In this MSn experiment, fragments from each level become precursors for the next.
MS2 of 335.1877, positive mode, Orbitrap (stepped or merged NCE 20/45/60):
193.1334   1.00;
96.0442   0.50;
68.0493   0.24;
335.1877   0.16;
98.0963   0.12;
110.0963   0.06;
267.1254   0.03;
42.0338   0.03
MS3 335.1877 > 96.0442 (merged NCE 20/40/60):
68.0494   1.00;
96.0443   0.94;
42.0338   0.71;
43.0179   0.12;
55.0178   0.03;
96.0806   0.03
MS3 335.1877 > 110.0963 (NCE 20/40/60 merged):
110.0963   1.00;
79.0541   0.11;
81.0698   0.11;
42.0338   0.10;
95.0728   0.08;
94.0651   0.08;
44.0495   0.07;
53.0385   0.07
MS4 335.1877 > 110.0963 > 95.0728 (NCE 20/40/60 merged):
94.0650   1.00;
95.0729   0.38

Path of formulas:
C17H24FN4O2+ -(C12H18FN3O)-> C5H6NO+
C17H24FN4O2+ -(C10H12FN3O2)-> C7H12N+ -(CH3)-> C6H9N+
1. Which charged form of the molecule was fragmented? [M+H]+
2. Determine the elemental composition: C17H23FN4O2
3. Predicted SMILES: Cc1cc(CN2CCC(COc3nc(C)nc(C)c3F)CC2)on1
